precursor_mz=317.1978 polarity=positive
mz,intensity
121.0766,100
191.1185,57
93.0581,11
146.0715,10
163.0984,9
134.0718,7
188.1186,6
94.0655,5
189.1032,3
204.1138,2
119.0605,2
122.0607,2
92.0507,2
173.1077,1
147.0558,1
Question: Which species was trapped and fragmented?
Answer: [M+H]+
Question: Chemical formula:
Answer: C17H24N4O2
Question: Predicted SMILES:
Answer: CCCC(=O)Nc1cccc(NCc2noc(CC(C)C)n2)c1
Question: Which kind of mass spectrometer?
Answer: Bruker timsTOF Pro 2
Question: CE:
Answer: 40 eV
Question: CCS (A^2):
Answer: 173.6
